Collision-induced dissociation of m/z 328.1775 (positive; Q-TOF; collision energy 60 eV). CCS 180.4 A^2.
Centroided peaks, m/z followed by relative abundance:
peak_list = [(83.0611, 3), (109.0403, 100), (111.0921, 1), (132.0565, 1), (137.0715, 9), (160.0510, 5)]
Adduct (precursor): [M+H]+. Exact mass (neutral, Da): 327.1695. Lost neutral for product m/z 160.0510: C9H16N2O. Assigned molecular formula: C17H21N5O2. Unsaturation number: 10. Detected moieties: amide, methoxy, benzene ring, imidazole, pyrazole. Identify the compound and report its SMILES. CCn1nc(C)cc1C(=O)Nc1nc2ccccc2n1CCOC. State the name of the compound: 1-ethyl-N-[1-(2-methoxyethyl)-1H-1,3-benzodiazol-2-yl]-3-methyl-1H-pyrazole-5-carboxamide.
